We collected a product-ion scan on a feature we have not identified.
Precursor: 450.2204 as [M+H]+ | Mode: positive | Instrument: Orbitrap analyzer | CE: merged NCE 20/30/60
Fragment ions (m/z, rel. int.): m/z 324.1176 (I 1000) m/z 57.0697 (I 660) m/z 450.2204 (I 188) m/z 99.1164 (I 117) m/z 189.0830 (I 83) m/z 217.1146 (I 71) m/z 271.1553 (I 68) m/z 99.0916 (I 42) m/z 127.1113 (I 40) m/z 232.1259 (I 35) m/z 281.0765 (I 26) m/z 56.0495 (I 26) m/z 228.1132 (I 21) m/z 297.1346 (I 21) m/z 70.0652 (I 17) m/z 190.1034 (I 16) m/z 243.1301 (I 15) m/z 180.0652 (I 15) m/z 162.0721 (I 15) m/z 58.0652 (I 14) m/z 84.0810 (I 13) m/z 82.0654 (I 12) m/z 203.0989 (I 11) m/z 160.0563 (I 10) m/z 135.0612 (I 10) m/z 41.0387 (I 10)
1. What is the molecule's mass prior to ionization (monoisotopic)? 449.2148
2. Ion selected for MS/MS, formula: C23H33FN3O3S+
3. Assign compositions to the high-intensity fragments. 324.1176 C15H19FN3O2S+, 99.1164 C7H15+, 57.0697 C4H9+
4. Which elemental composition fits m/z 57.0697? C4H9+
5. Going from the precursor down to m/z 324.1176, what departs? C8H14O
6. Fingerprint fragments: 57.0697 = butyl cation
7. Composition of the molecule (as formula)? C23H32FN3O3S
8. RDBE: 9
9. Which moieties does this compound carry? amide, sulfonamide, benzene ring, aryl fluoride
10. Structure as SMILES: CCCC(CCC)C(=O)N1CCCN(C2=NS(=O)(=O)C(c3ccc(F)cc3)=C2C)CC1
11. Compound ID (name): 1-{4-[5-(4-FLUOROPHENYL)-4-METHYL-1,1-DIOXIDO-3-ISOTHIAZOLYL]-1,4-DIAZEPAN-1-YL}-2-PROPYL-1-PENTANONE
